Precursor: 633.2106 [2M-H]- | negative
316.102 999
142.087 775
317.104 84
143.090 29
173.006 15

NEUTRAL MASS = 317.1086
FORMULA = C17H19NO3S
SMILES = CC1CCC(C(=O)O)CN1C(=O)Cc1csc2ccccc12
NAME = 1-[2-(1-benzothiophen-3-yl)acetyl]-6-methylpiperidine-3-carboxylic acid
INSTRUMENT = Bruker timsTOF Pro 2
COLLISION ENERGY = 20/40/60 eV combined
CCS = 245.9
